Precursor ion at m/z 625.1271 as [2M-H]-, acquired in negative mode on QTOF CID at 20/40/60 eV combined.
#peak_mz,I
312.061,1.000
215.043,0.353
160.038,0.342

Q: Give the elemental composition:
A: C13H10F3N3O3
Q: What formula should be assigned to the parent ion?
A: C26H19F6N6O6-
Q: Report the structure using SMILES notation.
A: O=C(Cn1[nH]c(=O)ccc1=O)Nc1cccc(C(F)(F)F)c1
